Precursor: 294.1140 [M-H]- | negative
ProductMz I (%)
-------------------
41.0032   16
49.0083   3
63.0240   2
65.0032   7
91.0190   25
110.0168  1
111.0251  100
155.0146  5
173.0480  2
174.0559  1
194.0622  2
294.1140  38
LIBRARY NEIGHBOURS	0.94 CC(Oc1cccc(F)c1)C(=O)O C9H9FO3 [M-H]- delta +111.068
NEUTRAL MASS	295.1220
CANDIDATE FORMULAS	C9H19FN5O3P (+1.1 ppm), C12H23Cl2N3O (-1.8 ppm), C15H18FNO4 (-2.4 ppm); 16 CHNOPSFCl formulas within 5 ppm
FORMULA	C15H18FNO4
PRECURSOR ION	C15H17FNO4-
GROUPS	amide; phenol; benzene ring; morpholine; aryl fluoride
SMILES	CC1CN(C(=O)c2c(O)cccc2F)CC2(CCOC2)O1
INSTRUMENT	Orbitrap ID-X, MSn scans merged into one pseudo-MS2
COLLISION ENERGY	merged NCE 20/40/45/60
